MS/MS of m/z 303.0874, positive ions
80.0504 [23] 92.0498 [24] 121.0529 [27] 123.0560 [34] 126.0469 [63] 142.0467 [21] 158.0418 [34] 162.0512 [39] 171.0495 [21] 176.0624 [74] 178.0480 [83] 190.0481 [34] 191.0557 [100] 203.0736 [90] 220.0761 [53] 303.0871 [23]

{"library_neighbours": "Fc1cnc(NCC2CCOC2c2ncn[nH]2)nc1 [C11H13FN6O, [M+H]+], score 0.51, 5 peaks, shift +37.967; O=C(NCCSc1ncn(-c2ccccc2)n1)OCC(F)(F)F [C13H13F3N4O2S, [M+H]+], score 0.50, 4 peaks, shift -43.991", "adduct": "[M+H]+", "formula": "C12H10F4N4O", "precursor_ion": "C12H11F4N4O+", "smiles": "Fc1cnc(NCc2ccnc(OCC(F)(F)F)c2)nc1", "instrument": "Bruker timsTOF Pro 2", "collision_energy": "40 eV"}
